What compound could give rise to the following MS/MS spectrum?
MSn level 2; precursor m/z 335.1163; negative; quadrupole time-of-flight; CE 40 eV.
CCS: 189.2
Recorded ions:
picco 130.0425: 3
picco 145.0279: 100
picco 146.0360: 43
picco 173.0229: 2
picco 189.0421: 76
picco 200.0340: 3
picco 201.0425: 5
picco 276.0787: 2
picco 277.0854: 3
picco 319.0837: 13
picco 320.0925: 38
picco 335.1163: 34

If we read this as [M-H]-, the neutral should be 335.1163 + 1.0073 = 336.1236 Da.
Of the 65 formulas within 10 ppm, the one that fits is C18H16N4O3 (+4.0 ppm, RDBE 13).
Assigned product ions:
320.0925 C17H12N4O3-, loss of a methyl radical (CH3)
319.0837 C17H11N4O3-, loss of CH4
201.0425 C9H5N4O2-, loss of C9H10O
189.0421 C8H5N4O2-, loss of C10H10O
146.0360 C7H4N3O-, loss of C11H11NO2
130.0425 C7H4N3-, loss of C11H11NO3
Substructure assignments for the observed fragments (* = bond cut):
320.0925 *Oc1cccc2c1CCC2NC(=O)c1cc2c(=O)[nH]cnc2cn1
319.0837 *Oc1cccc2c1CCC2NC(=O)c1cc2c(=O)[nH]cnc2cn1
201.0425 *C(*)NC(=O)c1cc2c(=O)[nH]cnc2cn1
189.0421 *NC(=O)c1cc2c(=O)[nH]cnc2cn1
Output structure c1(OC)cccc2c1CCC2NC(=O)c1cc2c(=O)[nH]cnc2cn1, formula C18H16N4O3.
